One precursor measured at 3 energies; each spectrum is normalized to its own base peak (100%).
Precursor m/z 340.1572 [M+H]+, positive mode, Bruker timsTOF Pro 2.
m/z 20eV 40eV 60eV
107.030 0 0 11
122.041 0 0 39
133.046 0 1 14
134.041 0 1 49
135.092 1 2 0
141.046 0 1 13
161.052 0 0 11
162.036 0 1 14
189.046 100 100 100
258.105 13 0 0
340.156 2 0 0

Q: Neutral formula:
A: C18H18FN5O
Q: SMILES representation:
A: Cn1cc(C2CCCN2C(=O)c2cnn(-c3ccccc3F)c2)cn1
